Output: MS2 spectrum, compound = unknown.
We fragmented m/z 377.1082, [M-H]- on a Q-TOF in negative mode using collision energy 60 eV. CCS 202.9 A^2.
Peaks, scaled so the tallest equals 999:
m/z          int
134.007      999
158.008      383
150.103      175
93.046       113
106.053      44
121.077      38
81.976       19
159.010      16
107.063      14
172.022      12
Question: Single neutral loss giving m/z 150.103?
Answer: C12H5NO2S
Question: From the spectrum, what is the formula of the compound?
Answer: C20H18N4O2S
Question: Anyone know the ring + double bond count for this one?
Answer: 14
Question: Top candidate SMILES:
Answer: O=C(c1ccc(-c2nc3ccccc3s2)o1)N1CCC(c2c[nH]cn2)CC1
